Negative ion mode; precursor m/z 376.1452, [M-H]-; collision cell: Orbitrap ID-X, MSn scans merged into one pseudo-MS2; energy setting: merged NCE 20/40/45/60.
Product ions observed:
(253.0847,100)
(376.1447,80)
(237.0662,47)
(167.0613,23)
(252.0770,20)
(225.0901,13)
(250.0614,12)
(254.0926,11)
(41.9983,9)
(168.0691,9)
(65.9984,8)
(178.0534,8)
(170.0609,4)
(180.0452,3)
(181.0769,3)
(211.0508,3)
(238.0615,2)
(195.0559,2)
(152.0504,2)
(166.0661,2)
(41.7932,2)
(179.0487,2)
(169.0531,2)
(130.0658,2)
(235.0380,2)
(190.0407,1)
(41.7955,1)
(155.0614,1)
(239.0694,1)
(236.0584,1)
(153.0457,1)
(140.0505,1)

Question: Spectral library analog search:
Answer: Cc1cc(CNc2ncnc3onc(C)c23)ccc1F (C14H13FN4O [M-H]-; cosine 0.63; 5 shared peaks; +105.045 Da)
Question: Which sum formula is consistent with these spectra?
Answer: C22H20FN3O2
Question: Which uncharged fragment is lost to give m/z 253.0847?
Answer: C8H8F
Question: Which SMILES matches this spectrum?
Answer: c1cccc2[nH]c(C)c(C3=C(NCCc4ccc(F)cc4)C(=O)N(C)C3=O)c12
Question: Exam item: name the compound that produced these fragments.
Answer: IM-12
